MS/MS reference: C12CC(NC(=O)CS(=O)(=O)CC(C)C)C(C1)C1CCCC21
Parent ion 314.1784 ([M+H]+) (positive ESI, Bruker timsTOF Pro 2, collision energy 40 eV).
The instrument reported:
67.0550/30,
77.0391/25,
79.0548/44,
81.0707/21,
91.0548/25,
93.0704/100,
107.0860/55,
135.1172/91
CCS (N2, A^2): 180.2
